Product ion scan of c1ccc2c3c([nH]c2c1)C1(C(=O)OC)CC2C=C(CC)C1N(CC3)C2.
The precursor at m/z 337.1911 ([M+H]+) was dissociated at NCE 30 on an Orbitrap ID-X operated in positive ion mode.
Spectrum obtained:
93.070 18
144.081 100
165.091 15
173.108 8
337.192 8
